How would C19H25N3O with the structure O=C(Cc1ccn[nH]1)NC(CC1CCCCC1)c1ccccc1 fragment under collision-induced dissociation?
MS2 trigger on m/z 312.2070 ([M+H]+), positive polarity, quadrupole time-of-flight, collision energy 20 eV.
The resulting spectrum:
{"mz_values": [126.067, 91.055, 105.071, 109.040, 187.149, 83.087, 81.046, 119.086, 95.086, 109.102, 131.087],
 "intensity_values": [100, 61, 51, 38, 34, 13, 11, 7, 6, 5, 2],
 "annotation": ["C5H8N3O+", "C7H7+", "C8H9+", "C5H5N2O+", "C14H19+", "C6H11+", "C4H5N2+", "C9H11+", "C7H11+", "C8H13+", "C10H11+"]}
